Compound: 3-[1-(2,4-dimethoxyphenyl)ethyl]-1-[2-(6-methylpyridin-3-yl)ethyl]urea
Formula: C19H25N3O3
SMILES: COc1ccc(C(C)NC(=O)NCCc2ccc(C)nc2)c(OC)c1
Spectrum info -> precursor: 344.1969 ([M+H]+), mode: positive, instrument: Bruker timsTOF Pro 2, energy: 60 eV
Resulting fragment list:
strong (>30%): 77.039 [C6H5+] 79.054 [C6H7+] 103.055 [C8H7+] 105.070 [C8H9+] 107.074 [C7H9N+] 120.081 [C8H10N+] 150.068 163.087 [C9H11N2O+] 165.092 [C10H13O2+]
medium (5-30%): 91.054 [C7H7+] 118.042 119.049 [C8H7O+] 120.057 133.066 [C9H9O+] 135.081 [C9H11O+] 149.061 [C9H9O2+]
Ion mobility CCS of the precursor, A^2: 174.2
